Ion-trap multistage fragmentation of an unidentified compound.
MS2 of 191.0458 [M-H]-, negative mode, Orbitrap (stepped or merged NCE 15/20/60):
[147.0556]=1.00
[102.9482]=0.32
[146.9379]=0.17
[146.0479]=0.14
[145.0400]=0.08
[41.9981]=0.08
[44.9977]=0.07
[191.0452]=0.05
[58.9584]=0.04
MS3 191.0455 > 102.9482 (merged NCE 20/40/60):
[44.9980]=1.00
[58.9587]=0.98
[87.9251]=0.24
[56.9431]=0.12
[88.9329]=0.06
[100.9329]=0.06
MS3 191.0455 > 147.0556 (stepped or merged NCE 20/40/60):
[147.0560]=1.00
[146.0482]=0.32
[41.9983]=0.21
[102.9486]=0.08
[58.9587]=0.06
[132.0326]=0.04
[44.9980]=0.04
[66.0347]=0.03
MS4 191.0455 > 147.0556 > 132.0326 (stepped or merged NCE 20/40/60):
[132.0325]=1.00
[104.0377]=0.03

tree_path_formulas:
C9H7N2O3- -(CO2)-> C8H7N2O- -(CH3)-> C7H4N2O-
Q: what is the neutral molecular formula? C9H8N2O3. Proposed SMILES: O=C(O)Cc1ccc2[nH]c(=O)[nH]c2c1.
